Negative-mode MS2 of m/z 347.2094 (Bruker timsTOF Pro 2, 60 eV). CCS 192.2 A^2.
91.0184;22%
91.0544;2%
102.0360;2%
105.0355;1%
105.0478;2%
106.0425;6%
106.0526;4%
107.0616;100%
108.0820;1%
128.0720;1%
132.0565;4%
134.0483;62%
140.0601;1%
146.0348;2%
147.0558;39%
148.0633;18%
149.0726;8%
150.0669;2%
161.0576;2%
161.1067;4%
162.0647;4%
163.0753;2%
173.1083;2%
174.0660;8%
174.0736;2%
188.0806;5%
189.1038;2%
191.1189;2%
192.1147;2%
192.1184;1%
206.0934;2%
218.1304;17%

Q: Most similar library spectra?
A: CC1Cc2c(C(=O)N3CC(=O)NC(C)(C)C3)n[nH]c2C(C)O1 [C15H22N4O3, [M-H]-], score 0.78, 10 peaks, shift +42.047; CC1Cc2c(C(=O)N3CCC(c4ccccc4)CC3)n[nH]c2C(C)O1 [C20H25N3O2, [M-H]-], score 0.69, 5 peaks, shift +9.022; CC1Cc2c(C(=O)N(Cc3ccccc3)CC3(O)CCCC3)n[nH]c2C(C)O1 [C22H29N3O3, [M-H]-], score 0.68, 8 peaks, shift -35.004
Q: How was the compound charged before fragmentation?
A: [M-H]-
Q: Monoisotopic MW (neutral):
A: 348.2161
Q: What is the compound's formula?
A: C18H28N4O3
Q: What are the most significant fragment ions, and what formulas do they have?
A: 218.1304 C12H16N3O-; 148.0633 C8H8N2O-; 147.0558 C8H7N2O-; 134.0483 C7H6N2O-; 107.0616 C6H7N2-
Q: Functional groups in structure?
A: amide; lactam; piperazine; pyrazole
Q: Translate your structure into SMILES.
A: CC1Cc2c(C(=O)N3CC(=O)N(C(C)C)C(C)(C)C3)n[nH]c2C(C)O1
